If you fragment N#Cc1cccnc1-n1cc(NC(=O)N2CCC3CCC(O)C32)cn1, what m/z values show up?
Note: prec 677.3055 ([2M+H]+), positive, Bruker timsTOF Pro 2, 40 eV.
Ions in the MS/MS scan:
m/e: 110.0961 154.0874 321.1460 339.1567
RA: 4 8 12 100
label: [C7H12N+] [C8H12NO2+] [C17H17N6O+] [C17H19N6O2+]
Ion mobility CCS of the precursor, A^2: 245.8
